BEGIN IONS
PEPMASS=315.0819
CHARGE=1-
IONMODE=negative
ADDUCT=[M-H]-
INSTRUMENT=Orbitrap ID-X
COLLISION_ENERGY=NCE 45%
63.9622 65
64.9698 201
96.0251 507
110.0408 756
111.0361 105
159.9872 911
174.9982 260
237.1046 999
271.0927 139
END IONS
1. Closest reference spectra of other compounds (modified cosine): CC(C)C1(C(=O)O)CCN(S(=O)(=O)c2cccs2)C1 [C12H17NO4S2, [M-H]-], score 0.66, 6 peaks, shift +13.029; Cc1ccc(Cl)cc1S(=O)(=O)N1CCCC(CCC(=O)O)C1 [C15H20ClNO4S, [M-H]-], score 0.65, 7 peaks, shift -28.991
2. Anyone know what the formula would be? C13H17FN2O4S
3. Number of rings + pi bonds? 6
4. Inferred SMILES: CCC1(C(=O)O)CCN(S(=O)(=O)c2cncc(F)c2)CC1
